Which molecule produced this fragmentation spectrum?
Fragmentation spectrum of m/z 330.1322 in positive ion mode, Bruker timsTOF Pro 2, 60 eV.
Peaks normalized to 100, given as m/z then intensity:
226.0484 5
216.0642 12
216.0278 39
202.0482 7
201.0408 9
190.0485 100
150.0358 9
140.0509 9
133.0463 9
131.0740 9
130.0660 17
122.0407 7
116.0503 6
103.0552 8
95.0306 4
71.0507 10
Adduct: [M+H]+
Formula: C16H18F3NO3
Name: 2-(oxolan-2-yl)-1-[6-(trifluoromethoxy)-1,2,3,4-tetrahydroquinolin-1-yl]ethan-1-one
Smiles: O=C(CC1CCCO1)N1CCCc2cc(OC(F)(F)F)ccc21
